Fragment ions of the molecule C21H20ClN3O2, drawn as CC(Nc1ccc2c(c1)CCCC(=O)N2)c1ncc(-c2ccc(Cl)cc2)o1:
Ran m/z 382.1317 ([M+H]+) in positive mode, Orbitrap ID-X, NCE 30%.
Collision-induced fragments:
Ion m/z   int
151.0310  0.182
177.1025  0.067
203.1182  0.036
206.0370  1.000
